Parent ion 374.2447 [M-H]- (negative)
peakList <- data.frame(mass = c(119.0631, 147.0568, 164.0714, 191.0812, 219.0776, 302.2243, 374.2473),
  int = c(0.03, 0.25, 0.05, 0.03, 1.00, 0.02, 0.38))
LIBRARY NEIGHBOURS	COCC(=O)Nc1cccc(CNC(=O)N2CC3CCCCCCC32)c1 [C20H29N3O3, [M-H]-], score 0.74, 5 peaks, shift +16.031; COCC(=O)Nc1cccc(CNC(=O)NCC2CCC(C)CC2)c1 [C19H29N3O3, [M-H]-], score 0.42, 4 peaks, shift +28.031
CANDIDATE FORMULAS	C21H33N3O3 (-0.6 ppm), C16H33F4N3O2 (+2.9 ppm), C20H38ClNO3 (-5.5 ppm), C22H31F2N3 (+9.0 ppm), C18H37N3O3S (-9.6 ppm); 19 CHNOPSFCl formulas within 10 ppm
FORMULA	C21H33N3O3
SMILES	COCC(=O)Nc1cccc(CNC(=O)N2CCC(C)(C)CC(C)(C)C2)c1
INSTRUMENT	Bruker timsTOF Pro 2
COLLISION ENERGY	40 eV
CCS	195.3
